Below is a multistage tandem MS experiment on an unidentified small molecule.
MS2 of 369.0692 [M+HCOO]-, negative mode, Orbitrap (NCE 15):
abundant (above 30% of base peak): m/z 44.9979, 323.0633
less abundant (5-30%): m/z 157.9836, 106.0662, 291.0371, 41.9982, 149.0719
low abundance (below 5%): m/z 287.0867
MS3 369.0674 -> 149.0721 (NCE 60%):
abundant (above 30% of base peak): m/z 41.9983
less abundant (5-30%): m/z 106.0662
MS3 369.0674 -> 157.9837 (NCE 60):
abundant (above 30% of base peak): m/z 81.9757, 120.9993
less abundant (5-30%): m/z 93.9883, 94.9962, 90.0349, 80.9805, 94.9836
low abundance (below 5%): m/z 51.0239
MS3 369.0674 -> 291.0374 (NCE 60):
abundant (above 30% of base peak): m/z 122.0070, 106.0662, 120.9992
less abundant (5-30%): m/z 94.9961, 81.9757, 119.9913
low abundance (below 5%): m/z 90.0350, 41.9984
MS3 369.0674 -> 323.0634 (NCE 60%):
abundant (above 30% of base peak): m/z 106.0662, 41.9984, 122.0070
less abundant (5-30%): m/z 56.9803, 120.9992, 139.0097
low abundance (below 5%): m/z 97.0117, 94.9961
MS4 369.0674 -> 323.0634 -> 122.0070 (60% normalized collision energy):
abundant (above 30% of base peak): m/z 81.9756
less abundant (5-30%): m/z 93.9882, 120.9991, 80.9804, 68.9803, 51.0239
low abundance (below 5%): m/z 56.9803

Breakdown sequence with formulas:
C16H18ClN2O4S- -(C8H9ClO3S)-> C8H9N2O-
C16H18ClN2O4S- -(C10H13NO4)-> C6H5ClNS-
C16H18ClN2O4S- -(C2H6O3)-> C14H12ClN2OS-
C16H18ClN2O4S- -(CH2O2)-> C15H16ClN2O2S- -(C9H12ClNO2)-> C6H4NS-
1. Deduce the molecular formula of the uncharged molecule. C15H17ClN2O2S
2. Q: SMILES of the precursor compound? COC(CNC(=O)Nc1ccccc1C)c1ccc(Cl)s1
